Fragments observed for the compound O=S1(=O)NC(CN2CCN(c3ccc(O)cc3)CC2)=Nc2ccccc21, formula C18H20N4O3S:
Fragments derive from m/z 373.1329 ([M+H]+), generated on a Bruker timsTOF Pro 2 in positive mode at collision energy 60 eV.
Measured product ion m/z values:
70.065 : 40 / 93.034 : 15 / 97.077 : 3 / 107.049 : 3 / 120.045 : 100 / 133.053 : 5 / 134.060 : 5 / 136.077 : 11 / 148.076 : 38 / 161.072 : 5 / 176.095 : 31 / 191.119 : 6
Collision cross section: 183.6
